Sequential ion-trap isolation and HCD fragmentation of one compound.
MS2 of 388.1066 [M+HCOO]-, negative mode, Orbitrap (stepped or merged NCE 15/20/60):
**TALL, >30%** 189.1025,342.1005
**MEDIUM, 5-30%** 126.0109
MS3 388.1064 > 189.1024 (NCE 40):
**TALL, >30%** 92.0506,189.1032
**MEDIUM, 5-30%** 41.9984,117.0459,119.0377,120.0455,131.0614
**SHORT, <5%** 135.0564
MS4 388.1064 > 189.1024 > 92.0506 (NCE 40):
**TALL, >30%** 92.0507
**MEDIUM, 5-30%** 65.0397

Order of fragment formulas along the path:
C19H19ClN3O4- -(C8H6ClNO3)-> C11H13N2O- -(C5H7NO)-> C6H6N-
What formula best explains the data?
C18H18ClN3O2
Deduced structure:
O=C(Nc1ccc(C(=O)N2CCCC2)cc1)Nc1cccc(Cl)c1
